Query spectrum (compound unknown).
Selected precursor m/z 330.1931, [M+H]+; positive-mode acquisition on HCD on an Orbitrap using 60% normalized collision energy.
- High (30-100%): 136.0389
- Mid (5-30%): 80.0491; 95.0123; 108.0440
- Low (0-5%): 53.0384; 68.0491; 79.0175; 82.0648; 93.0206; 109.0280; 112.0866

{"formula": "C17H23N5O2", "smiles": "CCCn1cnnc1C1CCN(C(=O)c2ccc(OC)nc2)CC1", "name": "2-METHOXY-5-[4-(4-PROPYL-4H-1,2,4-TRIAZOL-3-YL)PIPERIDINE-1-CARBONYL]PYRIDINE"}
